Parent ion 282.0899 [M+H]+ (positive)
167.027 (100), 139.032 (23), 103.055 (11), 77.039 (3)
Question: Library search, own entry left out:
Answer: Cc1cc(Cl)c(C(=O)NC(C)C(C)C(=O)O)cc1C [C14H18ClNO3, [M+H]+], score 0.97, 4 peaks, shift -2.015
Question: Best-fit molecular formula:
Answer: C14H16ClNO3
Question: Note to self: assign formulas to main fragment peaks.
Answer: 167.027 C9H8ClO+; 139.032 C8H8Cl+; 103.055 C8H7+
Question: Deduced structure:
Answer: c1c(C)c(C)cc(C(=O)NC2CC(C(=O)O)C2)c1Cl
Question: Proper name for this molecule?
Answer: (1s,3s)-3-(2-chloro-4,5-dimethylbenzamido)cyclobutane-1-carboxylic acid
Question: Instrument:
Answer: Bruker timsTOF Pro 2
Question: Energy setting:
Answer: 40 eV
